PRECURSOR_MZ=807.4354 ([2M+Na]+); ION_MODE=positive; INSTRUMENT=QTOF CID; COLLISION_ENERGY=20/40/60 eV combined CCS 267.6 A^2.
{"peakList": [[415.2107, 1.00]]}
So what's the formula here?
C23H28N4O2
Give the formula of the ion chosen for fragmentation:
C46H56N8NaO4+
Major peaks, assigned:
415.2107 C23H28N4NaO2+
